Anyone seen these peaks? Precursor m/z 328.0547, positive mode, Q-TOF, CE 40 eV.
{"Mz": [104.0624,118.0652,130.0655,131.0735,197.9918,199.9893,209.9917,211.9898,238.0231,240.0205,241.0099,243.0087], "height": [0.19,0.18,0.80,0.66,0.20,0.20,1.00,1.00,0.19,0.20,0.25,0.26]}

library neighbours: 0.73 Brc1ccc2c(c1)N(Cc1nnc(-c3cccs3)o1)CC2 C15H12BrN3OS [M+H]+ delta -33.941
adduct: [M+H]+
formula: C14H18BrNO3
precursor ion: C14H19BrNO3+
rdbe: 6
smiles: O=C(O)C(CC)N1CCOC(c2ccccc2Br)C1
